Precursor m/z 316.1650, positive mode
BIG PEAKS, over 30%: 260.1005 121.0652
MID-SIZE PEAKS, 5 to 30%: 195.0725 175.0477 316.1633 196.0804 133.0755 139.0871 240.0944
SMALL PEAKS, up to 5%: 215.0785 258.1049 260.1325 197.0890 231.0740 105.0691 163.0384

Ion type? [M+H]+
How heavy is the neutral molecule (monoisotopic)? 315.1583
Which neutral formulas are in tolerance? C13H25F3NO2P (+0.7 ppm), C11H22N7O2P (+1.5 ppm), C17H21N3O3 (-1.8 ppm), C12H24F3N3OS (-4.7 ppm); 17 CHNOPSFCl formulas within 5 ppm
Formula: C17H21N3O3
Which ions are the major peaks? 133.0755 C8H9N2+
Substructure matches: amide, methoxy, benzene ring, pyrimidine
Annotated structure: C(C(=O)NCc1ccc(OC)cc1)n1cnc(C(C)C)cc1=O
Instrument: Orbitrap ID-X
Energy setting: NCE 60
